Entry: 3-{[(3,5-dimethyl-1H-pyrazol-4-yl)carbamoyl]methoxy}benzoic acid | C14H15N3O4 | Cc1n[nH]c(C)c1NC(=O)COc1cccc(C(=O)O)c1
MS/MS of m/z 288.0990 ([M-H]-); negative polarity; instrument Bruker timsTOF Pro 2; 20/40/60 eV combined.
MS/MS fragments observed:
[93.0348,100] [94.0662,10] [137.0248,20] [186.1045,76] [230.0931,18] [244.1088,31] [288.0990,41].
CCS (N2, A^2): 171.7
